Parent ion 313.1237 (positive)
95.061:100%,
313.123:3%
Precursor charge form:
[M+H]+
Neutral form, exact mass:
312.1157
Write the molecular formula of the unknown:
C15H16N6S
Title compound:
2-(5-{[(1-methyl-1H-pyrazol-4-yl)methyl]sulfanyl}-4-(prop-2-en-1-yl)-4H-1,2,4-triazol-3-yl)pyridine
Enter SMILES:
C=CCn1c(SCc2cnn(C)c2)nnc1-c1ccccn1
MS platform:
Bruker timsTOF Pro 2
Collision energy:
20 eV
Collision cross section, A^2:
170.2
